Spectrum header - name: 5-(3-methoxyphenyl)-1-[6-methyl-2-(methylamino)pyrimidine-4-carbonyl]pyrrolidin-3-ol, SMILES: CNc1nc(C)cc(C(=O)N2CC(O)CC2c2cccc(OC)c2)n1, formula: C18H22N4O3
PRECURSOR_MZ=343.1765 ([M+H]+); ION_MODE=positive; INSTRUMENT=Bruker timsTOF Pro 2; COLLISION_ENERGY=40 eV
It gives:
{"Mz": [95.0611, 122.0720, 124.0876, 144.0578, 159.0811, 163.0984, 191.0935, 209.1041], "rel_int": [40, 100, 16, 52, 26, 8, 14, 11]}
